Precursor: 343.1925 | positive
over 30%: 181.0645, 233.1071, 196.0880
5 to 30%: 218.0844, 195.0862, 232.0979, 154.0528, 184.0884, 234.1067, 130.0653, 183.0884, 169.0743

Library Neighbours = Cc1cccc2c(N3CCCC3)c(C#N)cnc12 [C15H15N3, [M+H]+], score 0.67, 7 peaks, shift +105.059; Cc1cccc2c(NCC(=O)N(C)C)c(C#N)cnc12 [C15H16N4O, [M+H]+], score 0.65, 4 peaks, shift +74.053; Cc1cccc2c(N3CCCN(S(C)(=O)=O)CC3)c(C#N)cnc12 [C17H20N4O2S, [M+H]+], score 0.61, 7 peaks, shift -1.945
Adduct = [M+H]+
Candidate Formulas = C22H22N4 (+2.3 ppm), C18H28ClFN2O (-6.4 ppm), C15H31FO5S (-7.0 ppm), C16H26F4O3 (+10.0 ppm); 42 CHNOPSFCl formulas within 10 ppm
Formula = C22H22N4
Fragments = 233.1071 C16H13N2+; 232.0979 C16H12N2+; 218.0844 C15H10N2+; 196.0880 C12H10N3+; 184.0884 C11H10N3+; 181.0645 C11H7N3+; 154.0528 C10H6N2+; 130.0653 C9H8N+
Name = 6-methyl-4-{4-[(pyridin-3-yl)methyl]piperidin-1-yl}quinoline-3-carbonitrile
Smiles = Cc1ccc2ncc(C#N)c(N3CCC(Cc4cccnc4)CC3)c2c1
Instrument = Bruker timsTOF Pro 2
Collision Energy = 60 eV
Ccs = 189.3
